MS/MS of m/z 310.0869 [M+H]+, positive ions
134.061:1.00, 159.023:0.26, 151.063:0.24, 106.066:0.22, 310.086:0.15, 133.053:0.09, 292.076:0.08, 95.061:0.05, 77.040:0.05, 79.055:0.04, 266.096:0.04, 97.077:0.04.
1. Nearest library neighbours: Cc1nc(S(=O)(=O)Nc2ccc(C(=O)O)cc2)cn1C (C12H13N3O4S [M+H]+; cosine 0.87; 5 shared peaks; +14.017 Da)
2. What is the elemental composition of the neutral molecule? C13H15N3O4S
3. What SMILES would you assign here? Cc1cc(NS(=O)(=O)c2cn(C)c(C)n2)ccc1C(=O)O
4. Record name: 4-(1,2-dimethyl-1H-imidazole-4-sulfonamido)-2-methylbenzoic acid
5. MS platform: Bruker timsTOF Pro 2
6. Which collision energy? stepped 20/40/60 eV
